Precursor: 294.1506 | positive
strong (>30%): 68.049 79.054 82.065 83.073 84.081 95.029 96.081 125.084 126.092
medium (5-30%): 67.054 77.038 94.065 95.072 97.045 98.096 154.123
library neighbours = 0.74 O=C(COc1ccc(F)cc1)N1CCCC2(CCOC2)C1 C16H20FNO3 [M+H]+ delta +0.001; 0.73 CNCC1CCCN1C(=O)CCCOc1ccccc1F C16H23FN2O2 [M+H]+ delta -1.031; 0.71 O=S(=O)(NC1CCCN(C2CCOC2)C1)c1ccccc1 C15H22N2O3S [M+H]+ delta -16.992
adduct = [M+H]+
neutral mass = 293.1427
candidate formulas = C9H20FN7OS (-0.3 ppm), C16H20FNO3 (+2.1 ppm), C16H23NO2S (-5.5 ppm), C19H19NO2 (+6.0 ppm), C13H24FNO3S (-9.4 ppm); 18 CHNOPSFCl formulas within 10 ppm
formula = C16H20FNO3
fragments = 126.092 C7H12NO+, 125.084 C7H11NO+, 96.081 C6H10N+, 95.029 C6H4F+, 84.081 C5H10N+, 83.073 C5H9N+, 82.065 C5H8N+, 68.049 C4H6N+
smiles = c1ccc(OCC(=O)N2CCC3(CCOCC3)C2)cc1F
instrument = Bruker timsTOF Pro 2
collision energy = 60 eV
ccs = 172.1
